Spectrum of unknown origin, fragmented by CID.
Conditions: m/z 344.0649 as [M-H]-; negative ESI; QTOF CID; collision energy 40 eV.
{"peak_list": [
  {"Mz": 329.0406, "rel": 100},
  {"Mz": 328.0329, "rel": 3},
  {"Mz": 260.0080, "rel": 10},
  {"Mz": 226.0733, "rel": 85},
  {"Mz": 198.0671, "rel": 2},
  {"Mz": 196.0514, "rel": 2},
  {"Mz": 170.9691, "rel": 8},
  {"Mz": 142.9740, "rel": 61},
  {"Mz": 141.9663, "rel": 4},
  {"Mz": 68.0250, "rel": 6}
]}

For [M-H]- the neutral molecule weighs 344.0649 + 1.0073 = 345.0722.
91 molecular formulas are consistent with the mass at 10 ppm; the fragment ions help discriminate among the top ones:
C11H12FN5O7 +0.3 ppm, 68%
C15H15N5OS2 +1.1 ppm, 100%
C8H12F4N7O2P -1.3 ppm, 96%
C7H16F5N5OS2 +1.5 ppm, 68%
best_formula=C15H15N5OS2 ppm_error=+1.1 rdbe=11
Interpreting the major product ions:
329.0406 C14H11N5OS2-, loss of a methyl radical (CH3)
170.9691 C5H3N2OS2-, loss of C10H11N3
142.9740 C4H3N2S2-, loss of C11H11N3O
141.9663 C4H2N2S2-, loss of C11H12N3O
68.0250 C2H2N3-, loss of C13H12N2OS2
Annotation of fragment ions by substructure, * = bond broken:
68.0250 *n1cncn1
The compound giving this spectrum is N-[4-methyl-5-(methylsulfanyl)-1,3-thiazol-2-yl]-4-[(1H-1,2,4-triazol-1-yl)methyl]benzamide, C15H15N5OS2, SMILES c1(C)nc(NC(=O)c2ccc(Cn3cncn3)cc2)sc1SC.
